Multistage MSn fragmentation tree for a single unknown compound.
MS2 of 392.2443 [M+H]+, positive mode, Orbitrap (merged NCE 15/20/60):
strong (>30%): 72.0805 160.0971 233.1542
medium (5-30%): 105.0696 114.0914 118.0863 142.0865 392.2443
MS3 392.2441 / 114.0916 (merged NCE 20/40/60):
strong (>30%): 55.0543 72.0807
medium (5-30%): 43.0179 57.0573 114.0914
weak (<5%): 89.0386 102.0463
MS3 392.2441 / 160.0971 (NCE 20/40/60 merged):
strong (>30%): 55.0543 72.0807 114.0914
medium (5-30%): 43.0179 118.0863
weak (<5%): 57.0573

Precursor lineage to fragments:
C22H34NO5+, minus C16H22O4 gives C6H12NO+
C22H34NO5+, minus C15H20O2 gives C7H14NO3+
Formula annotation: C22H33NO5. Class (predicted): Naphthofurans. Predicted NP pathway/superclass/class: Terpenoids > Sesquiterpenoids. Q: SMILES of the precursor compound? CC(=O)NC(C(=O)OC1CCC(C)(C)C2CC=C3C(=O)OCC3C12C)C(C)C. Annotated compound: Berkedrimane A.
